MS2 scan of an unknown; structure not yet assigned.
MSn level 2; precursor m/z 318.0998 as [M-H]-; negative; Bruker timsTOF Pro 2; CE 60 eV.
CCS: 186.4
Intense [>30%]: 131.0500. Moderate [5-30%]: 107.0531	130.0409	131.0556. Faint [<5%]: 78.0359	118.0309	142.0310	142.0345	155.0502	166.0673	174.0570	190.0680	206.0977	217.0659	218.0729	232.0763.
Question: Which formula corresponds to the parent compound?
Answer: C17H13N5O2
Question: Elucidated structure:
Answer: Cc1cccc2cc(C(=O)Nc3cccc(-c4nnn[nH]4)c3)oc12
Question: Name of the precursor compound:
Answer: 7-methyl-N-[3-(1H-1,2,3,4-tetrazol-5-yl)phenyl]-1-benzofuran-2-carboxamide
